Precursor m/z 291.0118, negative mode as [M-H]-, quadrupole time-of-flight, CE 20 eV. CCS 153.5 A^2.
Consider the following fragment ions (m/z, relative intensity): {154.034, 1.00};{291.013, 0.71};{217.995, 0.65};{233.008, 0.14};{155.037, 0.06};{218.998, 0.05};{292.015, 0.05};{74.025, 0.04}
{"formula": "C9H12N2O5S2", "smiles": "CC(=O)NCc1ccc(S(=O)(=O)NCC(=O)O)s1"}
